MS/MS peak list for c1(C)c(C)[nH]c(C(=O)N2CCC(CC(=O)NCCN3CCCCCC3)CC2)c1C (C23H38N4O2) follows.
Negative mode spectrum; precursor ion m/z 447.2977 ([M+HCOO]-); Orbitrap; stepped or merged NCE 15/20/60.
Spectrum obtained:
MZ: 44.998; 401.293; 151.087; 266.223; 447.298; 108.081; 41.998
Relative intensity: 100; 54; 21; 18; 8; 3; 2
ion: -; C23H37N4O2-; -; C15H28N3O-; -; -; CNO-
